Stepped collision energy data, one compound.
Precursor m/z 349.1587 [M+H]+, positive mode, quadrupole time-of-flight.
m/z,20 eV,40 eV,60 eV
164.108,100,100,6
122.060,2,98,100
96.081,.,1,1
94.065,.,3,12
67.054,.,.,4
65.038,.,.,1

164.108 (C10H14NO+) is most intense at low collision energy but is overtaken by 122.060 (C7H8NO+) at high collision energy.
Q: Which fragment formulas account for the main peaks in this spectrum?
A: 164.108 C10H14NO+; 122.060 C7H8NO+; 94.065 C6H8N+
Q: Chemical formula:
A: C18H24N2O3S
Q: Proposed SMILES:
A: Cc1cc(C(=O)NCCS(=O)(=O)c2ccccc2)c(C)n1C(C)C
